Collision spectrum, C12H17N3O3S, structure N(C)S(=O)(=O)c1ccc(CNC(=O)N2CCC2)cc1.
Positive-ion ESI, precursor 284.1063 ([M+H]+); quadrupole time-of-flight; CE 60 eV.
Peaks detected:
Intense, 30-100%	120.082
Moderate, 5-30%	77.039 [C6H5+] / 78.047 [C6H6+] / 89.039 [C7H5+] / 91.055 [C7H7+] / 104.050 [C7H6N+] / 105.058 [C7H7N+] / 107.050 / 119.074
Faint, 0-5%	84.045 [C4H6NO+] / 90.047 [C7H6+] / 118.066 [C8H8N+]
